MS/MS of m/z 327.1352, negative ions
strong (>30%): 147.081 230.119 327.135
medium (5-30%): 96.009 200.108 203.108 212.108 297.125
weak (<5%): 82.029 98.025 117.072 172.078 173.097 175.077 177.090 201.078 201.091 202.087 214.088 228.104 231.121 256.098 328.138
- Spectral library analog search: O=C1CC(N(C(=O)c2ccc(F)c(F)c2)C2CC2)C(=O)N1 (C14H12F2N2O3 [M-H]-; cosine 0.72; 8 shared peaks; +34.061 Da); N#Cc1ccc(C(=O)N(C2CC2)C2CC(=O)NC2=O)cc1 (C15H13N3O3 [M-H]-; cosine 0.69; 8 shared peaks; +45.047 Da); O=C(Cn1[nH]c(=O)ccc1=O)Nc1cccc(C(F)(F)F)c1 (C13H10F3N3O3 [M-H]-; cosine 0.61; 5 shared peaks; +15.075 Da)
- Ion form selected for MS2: [M-H]-
- Top-ranked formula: C18H20N2O4
- Which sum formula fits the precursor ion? C18H19N2O4-
- Which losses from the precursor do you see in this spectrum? CH2O (formaldehyde) to 297.125
- Enter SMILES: c1ccc(C2CCOC2)cc1C(=O)N(C1CC1)C1CC(=O)NC1=O
- MS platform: Bruker timsTOF Pro 2
- CE: 40 eV
- CCS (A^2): 181.7
